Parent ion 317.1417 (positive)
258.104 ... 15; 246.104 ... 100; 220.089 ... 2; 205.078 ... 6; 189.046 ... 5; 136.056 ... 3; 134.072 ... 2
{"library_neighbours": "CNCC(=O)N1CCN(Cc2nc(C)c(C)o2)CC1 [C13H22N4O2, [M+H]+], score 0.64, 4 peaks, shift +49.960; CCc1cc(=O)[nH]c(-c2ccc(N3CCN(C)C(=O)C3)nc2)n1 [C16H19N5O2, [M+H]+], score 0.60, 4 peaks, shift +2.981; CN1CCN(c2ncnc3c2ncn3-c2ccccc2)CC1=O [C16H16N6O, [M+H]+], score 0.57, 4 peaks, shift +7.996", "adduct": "[M+H]+", "formula": "C16H17FN4O2", "fragments": "258.104 C14H13FN3O+; 246.104 C13H13FN3O+; 189.046 C10H6FN2O+", "groups": "lactam, benzene ring, pyrimidine, aryl fluoride", "smiles": "CN1CCC(N(C)c2nccc(Oc3ccc(F)cc3)n2)C1=O", "instrument": "Bruker timsTOF Pro 2", "collision_energy": "40 eV", "ccs": "172.2"}
